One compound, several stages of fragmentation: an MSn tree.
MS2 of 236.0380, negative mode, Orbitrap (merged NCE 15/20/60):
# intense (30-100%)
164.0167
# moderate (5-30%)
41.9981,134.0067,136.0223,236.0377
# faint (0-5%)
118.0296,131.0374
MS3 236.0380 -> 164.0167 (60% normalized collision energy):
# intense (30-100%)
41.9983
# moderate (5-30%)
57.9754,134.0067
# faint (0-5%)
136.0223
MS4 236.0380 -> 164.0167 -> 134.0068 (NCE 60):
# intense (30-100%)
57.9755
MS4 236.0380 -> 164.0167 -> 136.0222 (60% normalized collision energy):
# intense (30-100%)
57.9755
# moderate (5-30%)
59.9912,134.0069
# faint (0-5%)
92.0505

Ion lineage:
C11H10NO3S- -(C3H4O2)-> C8H6NOS- -(CH2O)-> C7H4NS-
C11H10NO3S- -(C3H4O2)-> C8H6NOS- -(CO)-> C7H6NS-
Fragmented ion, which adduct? [M-H]-. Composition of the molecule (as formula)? C11H11NO3S. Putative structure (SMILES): O=C(O)CCN1C(=O)CSc2ccccc21.
